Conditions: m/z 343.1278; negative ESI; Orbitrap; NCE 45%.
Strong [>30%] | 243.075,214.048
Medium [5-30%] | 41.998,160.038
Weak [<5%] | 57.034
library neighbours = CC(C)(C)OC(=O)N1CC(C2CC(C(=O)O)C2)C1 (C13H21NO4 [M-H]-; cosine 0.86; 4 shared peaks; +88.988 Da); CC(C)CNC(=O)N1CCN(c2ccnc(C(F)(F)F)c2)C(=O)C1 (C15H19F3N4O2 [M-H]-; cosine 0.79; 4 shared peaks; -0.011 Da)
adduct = [M-H]-
candidate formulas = C16H19F3N2O3 (+0.9 ppm), C14H30ClO3PS (+2.6 ppm), C11H23ClF2N6S (-3.1 ppm), C14H24F3O4P (-3.9 ppm); 36 CHNOPSFCl formulas within 5 ppm
formula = C16H19F3N2O3
groups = amide; carbamate; benzene ring; trifluoromethyl
smiles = CC(C)(C)OC(=O)N1CC(C(=O)Nc2cccc(C(F)(F)F)c2)C1
